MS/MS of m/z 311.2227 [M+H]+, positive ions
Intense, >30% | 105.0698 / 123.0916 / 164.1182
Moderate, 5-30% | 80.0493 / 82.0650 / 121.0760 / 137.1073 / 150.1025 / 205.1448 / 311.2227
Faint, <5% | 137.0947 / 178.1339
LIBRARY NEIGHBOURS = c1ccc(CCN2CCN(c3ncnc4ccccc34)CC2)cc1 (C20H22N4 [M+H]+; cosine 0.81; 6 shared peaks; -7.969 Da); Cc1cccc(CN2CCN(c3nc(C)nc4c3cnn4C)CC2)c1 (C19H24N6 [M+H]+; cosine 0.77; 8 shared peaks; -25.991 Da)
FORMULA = C19H26N4
SMILES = Cc1nc(C)c(C)c(N2CCN(CCc3ccccc3)CC2)n1
INSTRUMENT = Orbitrap ID-X
COLLISION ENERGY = NCE 60%
